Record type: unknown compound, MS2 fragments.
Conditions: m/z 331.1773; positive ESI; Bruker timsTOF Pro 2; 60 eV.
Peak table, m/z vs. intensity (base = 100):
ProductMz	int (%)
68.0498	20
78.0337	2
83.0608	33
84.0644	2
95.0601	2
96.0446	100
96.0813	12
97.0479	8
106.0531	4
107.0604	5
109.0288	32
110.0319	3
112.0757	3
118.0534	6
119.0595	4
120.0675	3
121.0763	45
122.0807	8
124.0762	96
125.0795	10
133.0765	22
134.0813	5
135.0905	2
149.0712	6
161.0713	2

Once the [M+H]+ adduct is accounted for, M = 331.1773 - 1.0073 = 330.1700 Da.
Candidate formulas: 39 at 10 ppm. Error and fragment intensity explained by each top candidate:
C14H23FN4O4 -0.9 ppm, 93%
C17H22N4O3 +2.5 ppm, 93%
C11H23N8O2P +5.6 ppm, 92%
C10H19FN10O2 +7.2 ppm, 92%
Parsimony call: C17H22N4O3 (+2.5 ppm, RDBE 9) beats C14H23FN4O4, which covers the fragments equally but needs more heteroatom kinds.
The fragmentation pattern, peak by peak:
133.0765 C8H9N2+, loss of C9H14N2O3
124.0762 C7H10NO+, loss of C10H13N3O2
121.0763 C7H9N2+, loss of C10H14N2O3
109.0288 C6H5O2+, loss of C11H18N4O
96.0446 C5H6NO+, loss of C12H17N3O2
83.0608 C4H7N2+, loss of C13H16N2O3
68.0498 C4H6N+, loss of C13H17N3O3
The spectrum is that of N-{[(2R,3S)-1-ethyl-2-(1-methyl-1H-imidazol-2-yl)-5-oxopyrrolidin-3-yl]methyl}-5-methylfuran-2-carboxamide, C17H22N4O3, SMILES O=C(NCC1CC(=O)N(CC)C1c1nccn1C)c1ccc(C)o1.
